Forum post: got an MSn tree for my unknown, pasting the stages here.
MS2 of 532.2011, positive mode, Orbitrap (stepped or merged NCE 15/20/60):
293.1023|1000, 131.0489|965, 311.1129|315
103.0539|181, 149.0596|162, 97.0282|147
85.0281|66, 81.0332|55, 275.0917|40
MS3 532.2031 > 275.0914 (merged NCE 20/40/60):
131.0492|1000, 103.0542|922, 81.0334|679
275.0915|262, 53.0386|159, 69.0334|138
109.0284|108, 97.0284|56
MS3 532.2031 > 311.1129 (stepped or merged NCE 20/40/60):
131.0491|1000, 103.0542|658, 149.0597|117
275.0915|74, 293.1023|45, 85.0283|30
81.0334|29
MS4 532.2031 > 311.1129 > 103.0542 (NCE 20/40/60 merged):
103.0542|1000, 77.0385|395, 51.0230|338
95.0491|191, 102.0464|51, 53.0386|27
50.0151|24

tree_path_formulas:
C23H34NO13+ -(C8H19NO8)-> C15H15O5+
C23H34NO13+ -(C8H15NO6)-> C15H19O7+ -(C7H12O7)-> C8H7+
By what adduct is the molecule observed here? [M+NH4]+. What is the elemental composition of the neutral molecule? C23H30O13. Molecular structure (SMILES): C1(O)C(OC2(CO)OC(CO)C(OC(C)=O)C2O)OC(COC(=O)C=Cc2ccccc2)C(O)C1O.
